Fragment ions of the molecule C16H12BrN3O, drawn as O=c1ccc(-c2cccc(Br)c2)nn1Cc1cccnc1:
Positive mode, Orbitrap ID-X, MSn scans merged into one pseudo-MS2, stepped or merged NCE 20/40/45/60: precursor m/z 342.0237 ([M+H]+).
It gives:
52.0181 27
65.0385 332
66.0463 40
67.0415 37
79.0415 69 C5H5N+
80.0129 62 C4H2NO+
80.0494 45 C5H6N+
92.0493 473 C6H6N+
93.0572 464 C6H7N+
102.0463 59
107.0602 70
116.0493 40
129.0572 112
143.0603 26 C9H7N2+
157.0521 25
207.9757 61
234.9866 34 C10H8BrN2+
235.9706 315
324.0131 107 C16H11BrN3+
342.0235 999 C16H13BrN3O+
